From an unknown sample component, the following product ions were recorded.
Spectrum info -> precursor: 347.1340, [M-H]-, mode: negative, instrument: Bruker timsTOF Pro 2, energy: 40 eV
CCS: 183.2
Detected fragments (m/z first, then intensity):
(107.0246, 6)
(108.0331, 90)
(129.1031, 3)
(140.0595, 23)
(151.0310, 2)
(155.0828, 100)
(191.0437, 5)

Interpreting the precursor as [M-H]- gives M = 347.1340 + 1.0073, i.e. 348.1413 Da.
Accurate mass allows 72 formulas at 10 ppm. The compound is C14H19F3N4O3 (+1.0 ppm, 6 rings plus double bonds).
Fragment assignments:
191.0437 C7H6F3N2O-, loss of C7H12N2O2
155.0828 C7H11N2O2-, loss of C7H7F3N2O
140.0595 C6H8N2O2-, loss of C8H10F3N2O
108.0331 C5H4N2O-, loss of C9H14F3N2O2
107.0246 C5H3N2O-, loss of C9H15F3N2O2
Compound: CCCNC(=O)C(C)NC(=O)Nc1ccc(OCC(F)(F)F)nc1; Formula: C14H19F3N4O3
